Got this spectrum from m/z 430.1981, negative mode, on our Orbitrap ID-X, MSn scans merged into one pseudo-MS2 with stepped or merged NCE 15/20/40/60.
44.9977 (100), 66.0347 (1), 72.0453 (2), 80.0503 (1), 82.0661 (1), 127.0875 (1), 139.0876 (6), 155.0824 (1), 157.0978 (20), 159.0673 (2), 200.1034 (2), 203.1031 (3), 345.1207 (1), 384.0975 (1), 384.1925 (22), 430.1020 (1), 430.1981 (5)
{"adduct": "[M+HCOO]-", "neutral_mass": "385.2002", "formula": "C21H27N3O4", "fragments": "384.1925 C21H26N3O4-, 157.0978 C7H13N2O2-, 139.0876 C7H11N2O-", "smiles": "CNC(=O)CC1CN(C(=O)NCCc2ccc(OC)c3ccccc23)CC1O"}
